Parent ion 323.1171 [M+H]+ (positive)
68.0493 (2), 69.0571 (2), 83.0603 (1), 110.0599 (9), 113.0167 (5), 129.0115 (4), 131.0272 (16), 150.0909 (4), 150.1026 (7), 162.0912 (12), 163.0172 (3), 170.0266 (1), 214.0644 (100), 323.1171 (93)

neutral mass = 322.1100
candidate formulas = C14H18N4O3S (-0.4 ppm), C22H14N2O (-2.5 ppm), C8H21Cl2FN6O2 (+3.5 ppm), C13H22O7S (+3.7 ppm); 29 CHNOPSFCl formulas within 5 ppm
formula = C14H18N4O3S
fragments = 214.0644 C8H12N3O2S+, 162.0912 C10H12NO+, 150.0909 C9H12NO+, 129.0115 C4H5N2OS+, 110.0599 C6H8NO+
smiles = Cc1ccc(OC2CCN(S(=O)(=O)c3cn(C)cn3)C2)nc1
instrument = Orbitrap ID-X
collision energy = NCE 20%
